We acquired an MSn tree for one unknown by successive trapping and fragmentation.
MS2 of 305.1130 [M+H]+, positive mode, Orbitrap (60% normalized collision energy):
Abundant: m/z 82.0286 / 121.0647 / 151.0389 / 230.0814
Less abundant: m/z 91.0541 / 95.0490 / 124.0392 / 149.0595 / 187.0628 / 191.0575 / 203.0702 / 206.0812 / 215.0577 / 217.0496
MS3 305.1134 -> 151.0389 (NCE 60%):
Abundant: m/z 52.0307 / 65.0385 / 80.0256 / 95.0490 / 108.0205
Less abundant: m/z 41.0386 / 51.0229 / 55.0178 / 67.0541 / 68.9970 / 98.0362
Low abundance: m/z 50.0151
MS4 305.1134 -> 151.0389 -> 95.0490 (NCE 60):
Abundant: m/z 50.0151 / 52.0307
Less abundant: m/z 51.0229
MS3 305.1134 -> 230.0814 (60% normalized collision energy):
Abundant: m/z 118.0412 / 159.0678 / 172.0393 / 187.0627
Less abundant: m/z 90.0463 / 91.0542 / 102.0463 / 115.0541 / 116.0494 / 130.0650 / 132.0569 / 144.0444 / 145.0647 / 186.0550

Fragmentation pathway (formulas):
C15H17N2O5+ -(C7H10N2O2)-> C8H7O3+ -(C2O2)-> C6H7O+
Which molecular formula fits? C15H16N2O5
Resolved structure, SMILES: COc1ccc(C(C)=O)c(Oc2cc(=O)n(C)c(=O)n2C)c1
Title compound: 6-(2-acetyl-5-methoxyphenoxy)-1,3-dimethyl-2,4(1H,3H)-pyrimidinedione
